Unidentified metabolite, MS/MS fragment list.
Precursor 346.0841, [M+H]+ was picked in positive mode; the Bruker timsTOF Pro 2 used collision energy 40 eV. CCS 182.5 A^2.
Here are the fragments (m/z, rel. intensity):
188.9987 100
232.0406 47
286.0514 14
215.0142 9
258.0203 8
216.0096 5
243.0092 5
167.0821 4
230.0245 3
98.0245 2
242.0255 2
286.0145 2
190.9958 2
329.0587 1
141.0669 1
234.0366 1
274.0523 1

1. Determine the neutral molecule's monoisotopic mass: 345.0759
2. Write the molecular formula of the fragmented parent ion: C13H18Cl2N5O2+
3. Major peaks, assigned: 286.0514 C12H14Cl2N3O+; 258.0203 C10H10Cl2N3O+; 232.0406 C9H12Cl2N3+; 215.0142 C9H9Cl2N2+; 188.9987 C7H7Cl2N2+
4. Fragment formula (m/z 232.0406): C9H12Cl2N3+
5. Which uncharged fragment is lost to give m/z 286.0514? CH4N2O
6. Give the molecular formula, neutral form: C13H17Cl2N5O2
7. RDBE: 7
8. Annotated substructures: amide; aniline nitrogen; urea; pyridine; piperazine; aryl chloride
9. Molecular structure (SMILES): NC(=O)NCCC(=O)N1CCN(c2ncc(Cl)cc2Cl)CC1
